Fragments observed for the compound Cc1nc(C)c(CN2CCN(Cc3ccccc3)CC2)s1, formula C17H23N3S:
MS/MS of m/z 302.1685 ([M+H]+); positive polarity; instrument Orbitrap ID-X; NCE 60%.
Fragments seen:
Ion m/z	44.979	62.018	85.011	91.054	126.037
Relative intensity	5	4	32	15	100
annotation	-	-	-	C7H7+	C6H8NS+
